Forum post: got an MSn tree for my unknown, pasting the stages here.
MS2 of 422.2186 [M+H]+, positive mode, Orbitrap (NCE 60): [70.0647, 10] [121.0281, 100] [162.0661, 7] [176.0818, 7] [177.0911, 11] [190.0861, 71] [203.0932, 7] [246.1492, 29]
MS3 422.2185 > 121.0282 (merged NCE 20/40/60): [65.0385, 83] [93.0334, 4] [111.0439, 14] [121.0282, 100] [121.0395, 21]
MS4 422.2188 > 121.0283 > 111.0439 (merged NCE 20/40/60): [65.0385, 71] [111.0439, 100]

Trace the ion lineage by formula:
C23H28N5O3+ -(C16H23N5O)-> C7H5O2+
Formula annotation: C23H27N5O3. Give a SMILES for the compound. CCCCOc1ccc(C(=O)N2CCN(c3nc4ccncc4n(C)c3=O)CC2)cc1. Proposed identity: 2-[4-(4-BUTOXYBENZOYL)PIPERAZIN-1-YL]-4-METHYL-3H,4H-PYRIDO[3,4-B]PYRAZIN-3-ONE.
